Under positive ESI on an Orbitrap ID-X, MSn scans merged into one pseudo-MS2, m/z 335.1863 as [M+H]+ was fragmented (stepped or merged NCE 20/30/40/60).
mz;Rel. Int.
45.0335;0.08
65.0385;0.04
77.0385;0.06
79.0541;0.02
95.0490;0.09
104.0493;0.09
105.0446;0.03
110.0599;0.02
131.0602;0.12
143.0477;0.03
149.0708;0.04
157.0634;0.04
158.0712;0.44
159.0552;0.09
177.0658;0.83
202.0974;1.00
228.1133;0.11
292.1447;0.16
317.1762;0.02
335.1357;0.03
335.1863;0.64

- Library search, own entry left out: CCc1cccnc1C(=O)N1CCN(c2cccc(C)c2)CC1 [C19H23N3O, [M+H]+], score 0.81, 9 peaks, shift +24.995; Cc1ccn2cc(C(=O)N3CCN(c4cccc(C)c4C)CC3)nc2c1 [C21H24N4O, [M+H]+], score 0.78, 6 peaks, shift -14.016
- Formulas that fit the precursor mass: C10H20F2N10O (+0.2 ppm), C20H22N4O (-1.0 ppm), C15H22F4N4 (+2.9 ppm), C9H24F2N6O5 (+4.2 ppm), C17H23FN4O2 (-4.4 ppm); 16 CHNOPSFCl formulas within 5 ppm
- Give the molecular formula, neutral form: C20H22N4O
- MS2 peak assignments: 292.1447 C18H18N3O+, 228.1133 C13H14N3O+, 202.0974 C11H12N3O+, 159.0552 C9H7N2O+, 158.0712 C9H8N3+, 131.0602 C8H7N2+, 104.0493 C7H6N+, 77.0385 C6H5+
- Elucidated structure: Cc1ccc2nc(C(=O)N3CCN(c4ccccc4C)CC3)cn2c1
- Best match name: 1-{6-METHYLIMIDAZO[1,2-A]PYRIDINE-2-CARBONYL}-4-(2-METHYLPHENYL)PIPERAZINE
